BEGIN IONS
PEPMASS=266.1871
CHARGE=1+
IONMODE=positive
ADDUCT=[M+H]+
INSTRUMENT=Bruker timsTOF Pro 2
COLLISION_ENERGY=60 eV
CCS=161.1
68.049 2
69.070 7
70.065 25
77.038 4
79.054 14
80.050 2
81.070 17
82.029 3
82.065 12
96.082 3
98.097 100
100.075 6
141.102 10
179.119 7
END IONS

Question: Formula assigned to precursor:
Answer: C14H24N3O2+
Question: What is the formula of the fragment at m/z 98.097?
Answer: C6H12N+
Question: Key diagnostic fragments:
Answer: 100.075 = methylene-morpholinium
Question: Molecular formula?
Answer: C14H23N3O2
Question: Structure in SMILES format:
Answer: C#CCNC(=O)N1CCCCC1CN1CCOCC1
